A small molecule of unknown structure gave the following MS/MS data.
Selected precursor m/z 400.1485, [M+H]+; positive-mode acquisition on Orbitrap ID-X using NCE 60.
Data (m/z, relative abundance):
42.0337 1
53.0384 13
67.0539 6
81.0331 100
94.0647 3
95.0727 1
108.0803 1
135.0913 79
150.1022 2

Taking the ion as [M+H]+, the neutral mass is 400.1485 - 1.0073 = 399.1412 Da.
Formula: C21H22FN3O2S, -1.1 ppm, RDBE 12 (one of 65 candidates at 5 ppm).
What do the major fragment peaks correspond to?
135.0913 C8H11N2+, loss of C13H12FNO2S
94.0647 C6H8N+, loss of C15H15FN2O2S
81.0331 C5H5O+, loss of C16H18FN3OS
53.0384 C4H5+, loss of C17H18FN3O2S
Suggested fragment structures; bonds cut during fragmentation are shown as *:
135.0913 *Cc1nn(C)c2c1CCC2
81.0331 *Cc1ccco1
Structure: Cn1nc(CN(Cc2ccco2)C(=O)CSc2ccc(F)cc2)c2c1CCC2 (C21H22FN3O2S).
